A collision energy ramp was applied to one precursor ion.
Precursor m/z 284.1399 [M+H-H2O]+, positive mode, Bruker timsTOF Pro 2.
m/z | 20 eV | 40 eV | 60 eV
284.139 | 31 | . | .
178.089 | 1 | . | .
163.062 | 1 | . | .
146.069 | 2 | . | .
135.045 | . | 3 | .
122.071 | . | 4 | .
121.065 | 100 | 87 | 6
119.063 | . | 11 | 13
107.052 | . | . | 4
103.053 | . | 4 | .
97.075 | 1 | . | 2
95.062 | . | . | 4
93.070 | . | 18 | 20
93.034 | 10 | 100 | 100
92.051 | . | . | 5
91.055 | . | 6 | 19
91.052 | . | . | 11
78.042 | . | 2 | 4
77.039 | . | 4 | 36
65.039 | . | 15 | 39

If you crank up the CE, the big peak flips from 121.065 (C8H9O+) to 93.034 (C6H5O+).
- What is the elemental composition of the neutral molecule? C16H19N3O3
- Resolved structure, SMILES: O=C(NC1C2CCC(C2)C1C(=O)O)c1ccnc(C2CC2)n1
- Which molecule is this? rac-(1R,2S,3R,4S)-3-(2-cyclopropylpyrimidine-4-amido)bicyclo[2.2.1]heptane-2-carboxylic acid
